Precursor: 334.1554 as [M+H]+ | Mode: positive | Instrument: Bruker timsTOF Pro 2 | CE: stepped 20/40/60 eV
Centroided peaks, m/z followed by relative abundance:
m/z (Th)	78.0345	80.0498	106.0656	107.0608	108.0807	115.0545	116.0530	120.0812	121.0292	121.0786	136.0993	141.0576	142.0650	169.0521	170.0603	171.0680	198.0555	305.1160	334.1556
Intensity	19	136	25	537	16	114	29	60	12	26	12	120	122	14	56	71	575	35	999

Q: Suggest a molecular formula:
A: C20H19N3O2
Q: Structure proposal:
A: C(C)C(NC(=O)c1ccc(Oc2cccnc2)cc1)c1ccncc1
Q: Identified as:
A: 4-(pyridin-3-yloxy)-N-[1-(pyridin-4-yl)propyl]benzamide
